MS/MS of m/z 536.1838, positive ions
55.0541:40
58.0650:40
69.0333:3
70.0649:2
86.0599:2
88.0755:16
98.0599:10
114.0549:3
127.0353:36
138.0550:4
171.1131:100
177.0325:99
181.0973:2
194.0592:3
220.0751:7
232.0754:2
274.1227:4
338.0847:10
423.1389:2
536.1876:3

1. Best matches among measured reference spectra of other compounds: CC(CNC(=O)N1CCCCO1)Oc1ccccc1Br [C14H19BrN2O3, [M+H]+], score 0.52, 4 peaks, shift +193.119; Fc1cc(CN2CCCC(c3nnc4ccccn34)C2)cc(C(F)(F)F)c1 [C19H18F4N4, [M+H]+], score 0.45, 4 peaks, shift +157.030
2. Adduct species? [M+H]+
3. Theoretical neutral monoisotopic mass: 535.1764
4. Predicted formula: C23H29F4N3O5S
5. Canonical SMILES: CCC(NC(=O)C(CS(=O)(=O)CC1CC1)NC(c1ccc(F)cc1)C(F)(F)F)C(=O)C(=O)NC1CC1
6. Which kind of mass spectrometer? Orbitrap ID-X
7. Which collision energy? NCE 20/30/60 merged
